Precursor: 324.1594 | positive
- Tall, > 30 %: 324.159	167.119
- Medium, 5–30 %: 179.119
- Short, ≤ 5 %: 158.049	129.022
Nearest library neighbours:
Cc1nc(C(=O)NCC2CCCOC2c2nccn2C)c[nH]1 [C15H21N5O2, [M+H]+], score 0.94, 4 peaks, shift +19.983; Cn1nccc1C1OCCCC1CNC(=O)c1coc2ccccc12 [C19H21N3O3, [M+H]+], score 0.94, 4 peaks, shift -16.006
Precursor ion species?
[M+H]+
Possible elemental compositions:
C13H27ClN3O2P (-2.5 ppm), C15H22ClN5O (+2.6 ppm), C13H26NO6P (+7.3 ppm), C12H22FN3O6 (+8.8 ppm); 34 CHNOPSFCl formulas within 10 ppm
Molecular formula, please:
C15H22ClN5O
Propose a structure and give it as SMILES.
c1c(Cl)c(CNCC2CCCOC2c2nccn2C)nn1C
Instrument:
Bruker timsTOF Pro 2
CE:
20 eV
CCS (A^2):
174.7
